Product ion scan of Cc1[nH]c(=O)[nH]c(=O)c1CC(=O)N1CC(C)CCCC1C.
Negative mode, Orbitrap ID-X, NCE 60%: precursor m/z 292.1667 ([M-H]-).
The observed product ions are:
+ (<5%): 122.0242. ++ (5-30%): 94.0293; 120.0322; 138.0427. +++ (>30%): 41.9981.
